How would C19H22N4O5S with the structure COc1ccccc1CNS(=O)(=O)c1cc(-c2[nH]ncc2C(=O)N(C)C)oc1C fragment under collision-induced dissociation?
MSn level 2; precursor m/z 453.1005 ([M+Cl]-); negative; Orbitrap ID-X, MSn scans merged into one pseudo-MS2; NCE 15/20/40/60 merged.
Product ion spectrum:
Abundant: 79.9805 [H2NO2S-] 311.0819 [C12H15N4O4S-] 417.1238 [C19H21N4O5S-]
Less abundant: 63.9618 [O2S-] 64.9696 112.9848 172.0268 216.0768 [C11H10N3O2-]
